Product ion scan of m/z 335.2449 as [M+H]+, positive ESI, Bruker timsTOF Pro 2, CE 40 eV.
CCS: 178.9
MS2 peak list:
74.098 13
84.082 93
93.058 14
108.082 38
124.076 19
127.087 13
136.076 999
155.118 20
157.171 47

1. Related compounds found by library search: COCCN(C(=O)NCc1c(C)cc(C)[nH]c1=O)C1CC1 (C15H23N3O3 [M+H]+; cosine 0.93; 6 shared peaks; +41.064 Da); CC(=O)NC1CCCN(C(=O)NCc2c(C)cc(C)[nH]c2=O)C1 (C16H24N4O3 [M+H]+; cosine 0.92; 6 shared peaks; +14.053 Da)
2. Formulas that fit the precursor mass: C11H30N10S (+0.2 ppm), C18H30N4O2 (+2.2 ppm), C18H38OS2 (+3.6 ppm), C13H31ClN8 (+4.8 ppm), C17H34O6 (+6.2 ppm); 13 CHNOPSFCl formulas within 10 ppm
3. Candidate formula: C18H30N4O2
4. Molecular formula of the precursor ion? C18H31N4O2+
5. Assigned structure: CCN(CC)C1CCN(C(=O)NCc2c(C)cc(C)[nH]c2=O)CC1
